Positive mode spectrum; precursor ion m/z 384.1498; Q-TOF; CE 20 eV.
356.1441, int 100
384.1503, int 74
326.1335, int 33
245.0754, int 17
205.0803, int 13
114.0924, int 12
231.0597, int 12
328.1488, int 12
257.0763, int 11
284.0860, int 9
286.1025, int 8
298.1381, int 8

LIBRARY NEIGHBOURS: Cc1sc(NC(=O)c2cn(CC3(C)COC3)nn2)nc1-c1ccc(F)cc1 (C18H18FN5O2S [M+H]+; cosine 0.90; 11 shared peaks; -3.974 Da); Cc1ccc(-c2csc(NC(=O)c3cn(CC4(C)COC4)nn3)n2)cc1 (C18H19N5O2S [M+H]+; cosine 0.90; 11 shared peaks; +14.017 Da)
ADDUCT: [M+H]+
FORMULA: C19H21N5O2S
PRECURSOR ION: C19H22N5O2S+
GROUPS: amide; benzene ring; thiazole
SMILES: Cc1ccc(-c2csc(NC(=O)c3cn(CC4(C)COC4)nn3)n2)cc1C
